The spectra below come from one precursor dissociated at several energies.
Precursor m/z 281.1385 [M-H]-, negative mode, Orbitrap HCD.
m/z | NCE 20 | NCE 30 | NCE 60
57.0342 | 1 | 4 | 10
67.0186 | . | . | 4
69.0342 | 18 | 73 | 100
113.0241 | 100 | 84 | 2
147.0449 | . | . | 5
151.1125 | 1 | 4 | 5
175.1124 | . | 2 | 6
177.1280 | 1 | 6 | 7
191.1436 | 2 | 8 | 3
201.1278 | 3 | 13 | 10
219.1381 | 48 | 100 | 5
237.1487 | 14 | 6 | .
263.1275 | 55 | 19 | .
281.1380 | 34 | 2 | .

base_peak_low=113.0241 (C5H5O3-); base_peak_high=69.0342 (C4H5O-)
- Peak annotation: 263.1275 C15H19O4-; 237.1487 C14H21O3-; 219.1381 C14H19O2-; 201.1278 C14H17O-; 113.0241 C5H5O3-; 69.0342 C4H5O-
- What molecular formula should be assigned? C15H22O5
- To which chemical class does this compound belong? Lipids and lipid-like molecules > Prenol lipids > Terpene lactones
- Deduced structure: C12CC(C)(C)CC1C(C)(O)CC1=C(C(O)OC1=O)C2O
- Identity: Lactarolide a
- Typical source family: Russulaceae
